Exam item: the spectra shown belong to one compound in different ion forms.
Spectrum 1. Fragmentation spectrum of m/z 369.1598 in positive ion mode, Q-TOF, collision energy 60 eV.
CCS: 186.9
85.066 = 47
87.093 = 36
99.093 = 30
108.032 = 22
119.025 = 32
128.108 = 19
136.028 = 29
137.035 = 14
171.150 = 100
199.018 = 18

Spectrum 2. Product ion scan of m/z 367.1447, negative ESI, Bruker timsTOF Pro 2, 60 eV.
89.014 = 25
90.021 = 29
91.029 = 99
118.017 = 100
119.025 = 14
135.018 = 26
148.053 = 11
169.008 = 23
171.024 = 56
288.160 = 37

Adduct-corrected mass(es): 368.1525 from 369.1598 as [M+H]+; 368.1520 from 367.1447 as [M-H]-.
1. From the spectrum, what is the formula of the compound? C16H24N4O4S
2. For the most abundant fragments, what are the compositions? from the [M-H]- precursor, 288.160 C15H20N4O2-, 169.008 C6H5N2O2S-, 119.025 C6H3N2O-, 91.029 C5H3N2-, 89.014 C5HN2-
3. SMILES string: CS(=O)(=O)c1ccc(NC(=O)N2CCN(CC3CCCO3)CC2)cn1
